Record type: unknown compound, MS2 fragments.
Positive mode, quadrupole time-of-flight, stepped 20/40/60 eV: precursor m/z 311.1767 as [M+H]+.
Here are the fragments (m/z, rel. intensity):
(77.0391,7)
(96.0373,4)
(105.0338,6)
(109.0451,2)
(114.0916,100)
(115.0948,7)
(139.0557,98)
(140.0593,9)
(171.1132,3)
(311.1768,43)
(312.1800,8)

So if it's [M+H]+, the molecule itself is 311.1767 - 1.0073 = 310.1694 Da.
There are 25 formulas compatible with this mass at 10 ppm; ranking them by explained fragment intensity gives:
C16H23FN2O3 +0.5 ppm, 94%
C12H19FN8O +9.2 ppm, 89%
C19H22N2O2 +4.2 ppm, 47%
C16H26N2O2S -6.7 ppm, 47%
Looks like C16H23FN2O3 is the answer: fragments fit, +0.5 ppm, RDBE 6.
MS2 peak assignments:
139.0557 C8H8FO+, loss of C8H16N2O2
114.0916 C6H12NO+, loss of C10H12FNO2
105.0338 C7H5O+, loss of C9H19FN2O2
96.0373 C6H5F+, loss of C10H19N2O3
77.0391 C6H5+, loss of C10H19FN2O3; phenyl
Likely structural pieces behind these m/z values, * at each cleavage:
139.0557 *Cc1ccc(OC)c(F)c1
114.0916 *CN1CCOCC1C
105.0338 *c1ccc(OC)c(*)c1
96.0373 *c1ccc(*)c(F)c1
Formula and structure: C16H23FN2O3; COc1ccc(CN(C)C(=O)CN2CCOCC2C)cc1F
